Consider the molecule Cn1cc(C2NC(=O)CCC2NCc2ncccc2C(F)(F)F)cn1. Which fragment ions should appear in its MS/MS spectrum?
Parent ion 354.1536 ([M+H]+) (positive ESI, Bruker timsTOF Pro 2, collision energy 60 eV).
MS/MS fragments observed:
95.0606  100 | 177.0918  23 | 137.0511  20 | 148.0387  20 | 177.0879  13 | 148.0877  13 | 107.0619  12 | 134.0688  11 | 109.0761  10 | 241.0933  9 | 80.0519  9 | 108.0707  9
